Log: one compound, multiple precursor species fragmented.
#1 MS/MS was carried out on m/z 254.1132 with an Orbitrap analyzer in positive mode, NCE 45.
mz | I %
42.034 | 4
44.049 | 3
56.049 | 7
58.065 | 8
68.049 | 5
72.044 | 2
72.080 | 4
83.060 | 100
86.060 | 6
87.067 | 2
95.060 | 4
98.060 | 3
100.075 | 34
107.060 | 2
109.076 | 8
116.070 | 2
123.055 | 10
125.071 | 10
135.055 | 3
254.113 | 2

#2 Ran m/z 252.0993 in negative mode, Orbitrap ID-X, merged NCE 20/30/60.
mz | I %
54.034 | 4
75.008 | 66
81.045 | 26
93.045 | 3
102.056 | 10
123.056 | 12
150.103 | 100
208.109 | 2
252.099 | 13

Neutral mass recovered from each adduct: 253.1059 from 254.1132 as [M+H]+; 253.1066 from 252.0993 as [M-H]-.
1. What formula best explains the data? C11H15N3O4
2. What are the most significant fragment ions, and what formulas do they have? from the [M-H]- precursor, 150.103 C8H12N3-, 123.056 C6H7N2O-, 102.056 C4H8NO2-, 81.045 C4H5N2-, 75.008 C2H3O3-
3. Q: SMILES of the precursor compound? CCN1C(=O)COC(C(=O)O)C1c1ccnn1C
